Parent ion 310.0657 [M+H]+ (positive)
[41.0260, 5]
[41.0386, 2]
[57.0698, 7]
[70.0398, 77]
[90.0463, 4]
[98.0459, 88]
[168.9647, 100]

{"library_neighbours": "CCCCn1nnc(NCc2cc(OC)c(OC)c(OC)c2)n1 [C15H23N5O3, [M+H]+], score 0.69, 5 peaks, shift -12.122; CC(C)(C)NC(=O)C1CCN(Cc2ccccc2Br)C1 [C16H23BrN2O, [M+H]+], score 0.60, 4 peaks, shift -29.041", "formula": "C12H16BrN5", "fragments": "168.9647 C7H6Br+, 98.0459 C2H4N5+, 57.0698 C4H9+", "diagnostic_ions": "57.0698 = butyl cation", "smiles": "CCCCn1nnc(NCc2ccc(Br)cc2)n1", "instrument": "Orbitrap ID-X", "collision_energy": "NCE 60"}
